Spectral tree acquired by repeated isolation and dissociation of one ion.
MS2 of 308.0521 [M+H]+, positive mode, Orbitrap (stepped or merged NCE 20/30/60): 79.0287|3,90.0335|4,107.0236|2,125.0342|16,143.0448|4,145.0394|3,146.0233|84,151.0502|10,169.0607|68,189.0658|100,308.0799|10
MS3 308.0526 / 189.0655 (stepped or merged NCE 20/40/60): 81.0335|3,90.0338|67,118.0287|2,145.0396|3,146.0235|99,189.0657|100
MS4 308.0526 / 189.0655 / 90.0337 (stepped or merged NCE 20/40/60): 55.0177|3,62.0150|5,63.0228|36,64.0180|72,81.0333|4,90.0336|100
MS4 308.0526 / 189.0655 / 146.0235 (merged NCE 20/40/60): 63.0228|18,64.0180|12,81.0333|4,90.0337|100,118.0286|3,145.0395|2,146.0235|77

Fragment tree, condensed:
C13H14N3O2S2+, minus C3H5NS2 gives C10H9N2O2+, minus C2H5N gives C8H4NO2+
Q: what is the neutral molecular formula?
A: C13H13N3O2S2
Q: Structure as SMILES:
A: O=c1[nH]c2ccccc2c(=O)n1CCSC1=NCCS1
